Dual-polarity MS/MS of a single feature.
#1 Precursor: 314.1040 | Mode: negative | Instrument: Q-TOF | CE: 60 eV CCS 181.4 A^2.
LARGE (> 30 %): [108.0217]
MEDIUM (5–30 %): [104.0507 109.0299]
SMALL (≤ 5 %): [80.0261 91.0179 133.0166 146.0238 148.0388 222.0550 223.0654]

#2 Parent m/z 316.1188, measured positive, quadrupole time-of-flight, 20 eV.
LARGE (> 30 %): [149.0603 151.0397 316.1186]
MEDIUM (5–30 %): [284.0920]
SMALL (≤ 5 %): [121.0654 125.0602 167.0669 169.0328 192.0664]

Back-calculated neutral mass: 315.1113 from 314.1040 as [M-H]-; 315.1115 from 316.1188 as [M+H]+.
Formula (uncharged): C17H17NO5
What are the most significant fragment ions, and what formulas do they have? from the [M-H]- precursor, 109.0299 C6H5O2-, 108.0217 C6H4O2-, 104.0507 C7H6N-
Substance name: methyl 4-{[(2-hydroxy-3-methoxyphenyl)formamido]methyl}benzoate
What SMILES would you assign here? COC(=O)c1ccc(CNC(=O)c2cccc(OC)c2O)cc1
